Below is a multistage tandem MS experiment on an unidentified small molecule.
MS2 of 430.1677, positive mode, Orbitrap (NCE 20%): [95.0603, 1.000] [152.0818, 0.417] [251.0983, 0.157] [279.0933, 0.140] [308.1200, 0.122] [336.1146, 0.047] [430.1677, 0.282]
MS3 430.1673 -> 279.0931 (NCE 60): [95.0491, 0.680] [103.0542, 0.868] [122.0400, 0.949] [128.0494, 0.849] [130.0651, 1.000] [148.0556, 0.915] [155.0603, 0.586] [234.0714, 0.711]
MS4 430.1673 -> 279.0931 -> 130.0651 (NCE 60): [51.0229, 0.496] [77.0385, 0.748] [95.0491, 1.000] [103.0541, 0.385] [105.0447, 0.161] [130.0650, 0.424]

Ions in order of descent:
C24H21FN5O2+ -(C7H9N3O)-> C17H12FN2O+
ADDUCT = [M+H]+
FORMULA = C24H20FN5O2
SMILES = O=C(Cc1cn(-c2ccccc2)nc1-c1ccc(F)cc1)NCC(=O)Nc1cccnc1
